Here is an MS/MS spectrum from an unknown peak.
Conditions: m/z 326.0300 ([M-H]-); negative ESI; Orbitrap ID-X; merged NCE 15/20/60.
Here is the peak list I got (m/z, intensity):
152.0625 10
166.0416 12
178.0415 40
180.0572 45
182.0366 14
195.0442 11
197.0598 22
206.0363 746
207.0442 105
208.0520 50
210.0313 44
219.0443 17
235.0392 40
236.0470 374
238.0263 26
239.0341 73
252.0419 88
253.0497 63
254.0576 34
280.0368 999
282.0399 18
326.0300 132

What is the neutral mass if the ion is [M-H]-? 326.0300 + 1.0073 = 327.0373 Da.
With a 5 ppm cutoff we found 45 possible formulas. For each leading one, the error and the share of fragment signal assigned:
C14H11F2NO4S -1.3 ppm, 96%
C8H10F5NO7 -1.4 ppm, 93%
C16H9NO7 -1.9 ppm, 96%
C8H11ClFN5O6 -2.8 ppm, 94%
Tied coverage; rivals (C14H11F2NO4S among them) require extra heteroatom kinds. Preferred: C16H9NO7, -1.9 ppm, RDBE 13.
Fragment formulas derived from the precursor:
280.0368 C16H8O5-, loss of a nitro radical (NO2)
252.0419 C15H8O4-, loss of CNO3
236.0470 C15H8O3-, loss of CNO4
207.0442 C14H7O2-, loss of C2HNO5
206.0363 C14H6O2-, loss of C2H2NO5
Cleaved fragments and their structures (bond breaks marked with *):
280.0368 *c1cc2ccc(O)cc2c2c3c(cc(C(=O)O)c12)OCO3
236.0470 *c1cc2c(c3c1c(*)cc1ccc(O)cc13)OCO2
Family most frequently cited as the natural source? Aristolochiaceae
Verdict: Aristolochic acid C, formula C16H9NO7, SMILES O=C(O)c1cc2c(c3c1c([N+](=O)[O-])cc1ccc(O)cc13)OCO2.
